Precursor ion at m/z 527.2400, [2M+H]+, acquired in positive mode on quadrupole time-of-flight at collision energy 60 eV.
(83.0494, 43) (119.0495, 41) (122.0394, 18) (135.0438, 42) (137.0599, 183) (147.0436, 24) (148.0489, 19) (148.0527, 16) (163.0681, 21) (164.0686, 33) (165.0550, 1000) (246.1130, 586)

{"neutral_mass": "263.1158", "formula": "C14H17NO4", "precursor_ion": "C28H35N2O8+", "fragments": "246.1130 C14H16NO3+; 165.0550 C9H9O3+; 137.0599 C8H9O2+", "smiles": "C1(C(=O)NCc2ccc(C(=O)O)c(OC)c2)CC1C"}
